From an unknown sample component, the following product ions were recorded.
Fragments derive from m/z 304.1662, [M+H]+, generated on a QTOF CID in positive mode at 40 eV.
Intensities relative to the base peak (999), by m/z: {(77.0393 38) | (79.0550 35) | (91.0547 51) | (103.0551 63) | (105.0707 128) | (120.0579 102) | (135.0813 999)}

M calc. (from [M+H]+): 304.1662 - 1.0073 = 303.1589 Da
There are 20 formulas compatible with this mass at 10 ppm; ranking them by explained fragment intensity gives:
C9H21N9OS -0.2 ppm, 100%
C13H22FN3O4 -1.7 ppm, 100%
C16H21N3O3 +2.1 ppm, 100%
C14H23F2N3S +2.8 ppm, 100%
Coverage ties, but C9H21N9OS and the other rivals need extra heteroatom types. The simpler C16H21N3O3 is right (+2.1 ppm; RDBE 8).
Fragment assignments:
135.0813 C9H11O+, loss of C7H11N3O2
105.0707 C8H9+, loss of C8H13N3O3
103.0551 C8H7+, loss of C8H15N3O3
91.0547 C7H7+, loss of C9H15N3O3; benzyl/tropylium
79.0550 C6H7+, loss of C10H15N3O3
77.0393 C6H5+, loss of C10H17N3O3; phenyl
In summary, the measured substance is c1cc(C)c(OC)cc1CN1CCOC(c2nnc(C)o2)C1, of composition C16H21N3O3.
